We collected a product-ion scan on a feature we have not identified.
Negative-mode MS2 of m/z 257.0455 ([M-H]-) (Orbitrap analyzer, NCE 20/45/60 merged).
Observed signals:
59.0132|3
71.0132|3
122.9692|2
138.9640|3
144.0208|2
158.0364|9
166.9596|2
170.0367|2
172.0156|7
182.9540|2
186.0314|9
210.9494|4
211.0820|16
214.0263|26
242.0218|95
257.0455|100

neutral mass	258.0528
precursor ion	C14H9O5-
formula	C14H10O5
rdbe	10
groups	phenol, methoxy, benzene ring
smiles	COc1cc(O)c2c(=O)c3cc(O)ccc3oc2c1
name	Gentisin
